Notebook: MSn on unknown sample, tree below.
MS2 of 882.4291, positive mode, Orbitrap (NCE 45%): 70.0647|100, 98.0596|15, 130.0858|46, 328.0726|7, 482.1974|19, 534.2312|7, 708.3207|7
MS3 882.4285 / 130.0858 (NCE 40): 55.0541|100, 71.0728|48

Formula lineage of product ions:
C49H56N9O7+, minus C43H44N8O5 gives C6H12NO2+
1. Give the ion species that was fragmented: [M+H]+
2. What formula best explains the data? C49H55N9O7
3. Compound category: Carboxylic acids and derivatives / Amino acids, peptides, and analogues
4. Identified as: Elbasvir
5. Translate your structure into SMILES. COC(=O)NC(C(=O)N1CCCC1c1ncc(-c2ccc3c(c2)OC(c2ccccc2)n2c-3cc3cc(-c4cnc(C5CCCN5C(=O)C(NC(=O)OC)C(C)C)[nH]4)ccc32)[nH]1)C(C)C
